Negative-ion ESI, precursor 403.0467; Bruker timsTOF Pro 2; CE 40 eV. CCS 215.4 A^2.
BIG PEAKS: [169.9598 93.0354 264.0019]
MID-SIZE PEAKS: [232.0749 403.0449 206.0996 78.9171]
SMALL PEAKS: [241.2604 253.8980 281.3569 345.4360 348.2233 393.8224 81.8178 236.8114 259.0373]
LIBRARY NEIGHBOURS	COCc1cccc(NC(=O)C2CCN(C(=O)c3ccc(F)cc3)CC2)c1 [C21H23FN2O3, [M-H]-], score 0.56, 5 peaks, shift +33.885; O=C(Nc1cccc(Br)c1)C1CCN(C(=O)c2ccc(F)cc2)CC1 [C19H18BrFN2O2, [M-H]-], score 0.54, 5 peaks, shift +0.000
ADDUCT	[M-H]-
NEUTRAL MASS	404.0536
FORMULA	C19H18BrFN2O2
FRAGMENTS	264.0019 C12H11BrNO-, 206.0996 C12H13FNO-, 169.9598 C6H5BrN-, 78.9171 Br-
DIAGNOSTIC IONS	78.9171 = bromide
SMILES	O=C(Nc1ccc(Br)cc1)C1CCN(C(=O)c2ccc(F)cc2)CC1
